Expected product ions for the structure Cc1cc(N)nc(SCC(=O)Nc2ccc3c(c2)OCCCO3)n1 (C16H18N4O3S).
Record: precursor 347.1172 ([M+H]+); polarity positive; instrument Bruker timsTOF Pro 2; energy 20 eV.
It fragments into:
big peaks, over 30%: m/z 182.039 [C7H8N3OS+]
mid-size peaks, 5 to 30%: m/z 154.044 [C6H8N3S+],184.035,347.118 [C16H19N4O3S+]
